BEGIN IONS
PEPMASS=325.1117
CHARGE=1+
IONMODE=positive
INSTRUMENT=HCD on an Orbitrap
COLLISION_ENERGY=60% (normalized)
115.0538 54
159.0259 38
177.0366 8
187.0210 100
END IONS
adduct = [M+H]+
neutral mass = 324.1045
fragments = 187.0210 C11H7OS+; 159.0259 C10H7S+
formula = C17H16N4OS
groups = amide, benzene ring, pyrrolidine, thiophene
smiles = O=C(c1ccc(-c2ccsc2)cc1)N1CCC(n2ccnn2)C1
